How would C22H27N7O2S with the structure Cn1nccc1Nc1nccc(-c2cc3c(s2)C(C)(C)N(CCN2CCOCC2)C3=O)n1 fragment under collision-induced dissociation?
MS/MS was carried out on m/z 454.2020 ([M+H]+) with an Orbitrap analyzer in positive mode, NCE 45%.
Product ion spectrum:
peaks:
- [114.091, 5]
- [323.108, 19]
- [324.093, 12]
- [339.103, 7]
- [367.134, 100]
